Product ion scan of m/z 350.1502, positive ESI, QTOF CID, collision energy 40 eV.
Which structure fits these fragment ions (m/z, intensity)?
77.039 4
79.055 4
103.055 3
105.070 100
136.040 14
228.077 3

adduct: [M+H]+
precursor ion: C20H20N3O3+
formula: C20H19N3O3
groups: amide; benzene ring; pyridine
smiles: Cc1ccc(Cn2cccc(NC(=O)c3c[nH]c(C)cc3=O)c2=O)cc1
